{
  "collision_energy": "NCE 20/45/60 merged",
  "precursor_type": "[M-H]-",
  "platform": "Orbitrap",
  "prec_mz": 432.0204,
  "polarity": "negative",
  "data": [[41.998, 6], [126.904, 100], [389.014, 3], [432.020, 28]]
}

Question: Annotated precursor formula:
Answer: C18H15IN3O2-
Question: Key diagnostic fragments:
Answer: 126.904 = iodide; 41.998 = cyanate
Question: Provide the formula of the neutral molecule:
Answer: C18H16IN3O2
Question: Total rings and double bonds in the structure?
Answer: 12
Question: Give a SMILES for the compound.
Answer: COc1cccc(Nc2c(C(N)=O)cnc3c(C)cc(I)cc23)c1
